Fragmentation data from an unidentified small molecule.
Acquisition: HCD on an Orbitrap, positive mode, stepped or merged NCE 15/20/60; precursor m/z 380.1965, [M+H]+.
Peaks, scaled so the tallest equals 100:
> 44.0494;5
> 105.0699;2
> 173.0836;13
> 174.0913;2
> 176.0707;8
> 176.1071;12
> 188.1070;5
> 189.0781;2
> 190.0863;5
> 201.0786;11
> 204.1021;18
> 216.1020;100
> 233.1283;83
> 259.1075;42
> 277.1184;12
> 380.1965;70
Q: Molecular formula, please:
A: C22H25N3O3
Q: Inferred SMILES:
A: COc1ccc2c(c1)C1(CCN(C(=O)NCCc3ccccc3)C1)C(=O)N2C
Q: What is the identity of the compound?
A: 5-METHOXY-1-METHYL-2-OXO-N-(2-PHENYLETHYL)-1,2-DIHYDROSPIRO[INDOLE-3,3'-PYRROLIDINE]-1'-CARBOXAMIDE
